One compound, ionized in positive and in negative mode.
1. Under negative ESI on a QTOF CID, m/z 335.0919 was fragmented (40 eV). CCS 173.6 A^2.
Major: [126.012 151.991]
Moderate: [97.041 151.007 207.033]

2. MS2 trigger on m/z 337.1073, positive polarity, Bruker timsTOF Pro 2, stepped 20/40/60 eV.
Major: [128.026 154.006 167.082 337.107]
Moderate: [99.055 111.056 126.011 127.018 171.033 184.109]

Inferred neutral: 336.0992 from 335.0919 as [M-H]-; 336.1000 from 337.1073 as [M+H]+
1. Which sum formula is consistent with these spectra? C15H17ClN4O3
2. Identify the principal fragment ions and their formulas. from the [M-H]- precursor, 207.033 C10H8ClN2O-, 151.991 C7H3ClNO-, 151.007 C7H4ClN2-, 126.012 C6H5ClN-, 97.041 C4H5N2O-
3. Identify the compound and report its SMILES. Cn1cc(OC2COCC2NC(=O)Cc2ccncc2Cl)cn1
